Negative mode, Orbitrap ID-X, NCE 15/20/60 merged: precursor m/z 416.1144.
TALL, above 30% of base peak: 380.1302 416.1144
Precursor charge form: [M+Cl]-. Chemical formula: C19H19F4N3O.
